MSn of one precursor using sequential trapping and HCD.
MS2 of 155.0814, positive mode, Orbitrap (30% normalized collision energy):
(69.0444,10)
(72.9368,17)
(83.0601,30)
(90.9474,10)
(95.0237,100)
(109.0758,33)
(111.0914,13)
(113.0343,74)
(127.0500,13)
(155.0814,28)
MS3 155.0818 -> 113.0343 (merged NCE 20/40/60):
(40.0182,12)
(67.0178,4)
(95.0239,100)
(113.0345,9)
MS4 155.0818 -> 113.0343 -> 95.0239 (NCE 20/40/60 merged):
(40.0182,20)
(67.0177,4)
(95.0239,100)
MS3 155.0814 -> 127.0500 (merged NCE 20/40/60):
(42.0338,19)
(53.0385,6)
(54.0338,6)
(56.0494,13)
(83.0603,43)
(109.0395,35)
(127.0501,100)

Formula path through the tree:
C7H11N2O2+ -(C3H6)-> C4H5N2O2+ -(H2O)-> C4H3N2O+
C7H11N2O2+ -(C2H4)-> C5H7N2O2+
1. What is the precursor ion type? [M+H]+
2. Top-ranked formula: C7H10N2O2
3. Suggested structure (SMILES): CC(C)n1nccc1C(=O)O
4. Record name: 1-isopropyl-1h-pyrazole-5-carboxylic acid
